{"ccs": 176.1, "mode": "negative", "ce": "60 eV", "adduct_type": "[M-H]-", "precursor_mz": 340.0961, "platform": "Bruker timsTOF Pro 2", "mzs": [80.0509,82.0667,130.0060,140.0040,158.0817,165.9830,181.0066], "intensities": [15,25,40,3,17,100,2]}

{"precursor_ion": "C16H19ClNO5-", "formula": "C16H20ClNO5", "smiles": "COCC1(C(=O)O)CCCN1C(=O)Cc1c(Cl)cccc1OC"}
